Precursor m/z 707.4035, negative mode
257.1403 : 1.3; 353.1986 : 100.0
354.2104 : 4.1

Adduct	[2M-H]-
Formula	C20H26N4O2
Smiles	C1(NC(=O)CC2(C)CC2)CCCCC1NC(=O)c1cnc2cc[nH]c2c1
Instrument	Bruker timsTOF Pro 2
Collision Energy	40 eV
Ccs	257.0
